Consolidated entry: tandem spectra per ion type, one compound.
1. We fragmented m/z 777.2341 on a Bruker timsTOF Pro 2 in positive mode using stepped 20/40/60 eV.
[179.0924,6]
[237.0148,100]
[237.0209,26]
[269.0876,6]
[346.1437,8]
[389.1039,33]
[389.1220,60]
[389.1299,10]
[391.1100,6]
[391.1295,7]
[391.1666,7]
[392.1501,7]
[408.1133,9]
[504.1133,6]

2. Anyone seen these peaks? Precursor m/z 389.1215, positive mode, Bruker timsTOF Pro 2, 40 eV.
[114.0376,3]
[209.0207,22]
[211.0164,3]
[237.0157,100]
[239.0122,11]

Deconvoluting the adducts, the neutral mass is 388.1134 from 777.2341 as [2M+H]+, 388.1142 from 389.1215 as [M+H]+.
formula	C17H20N6OS2
fragments	from the [M+H]+ precursor, 237.0157 C10H9N2OS2+
smiles	O=C(c1cc2sc(N3CCCC3)nc2s1)N1CCC(n2cncn2)CC1
